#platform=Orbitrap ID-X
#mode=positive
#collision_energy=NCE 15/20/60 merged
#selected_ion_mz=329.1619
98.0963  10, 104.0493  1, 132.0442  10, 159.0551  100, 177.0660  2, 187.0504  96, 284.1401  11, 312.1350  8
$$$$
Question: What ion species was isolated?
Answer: [M+H]+
Question: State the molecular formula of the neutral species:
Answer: C17H20N4O3
Question: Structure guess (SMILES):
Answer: NC(=O)C1(NC(=O)Cn2ncc3ccccc3c2=O)CCCCC1
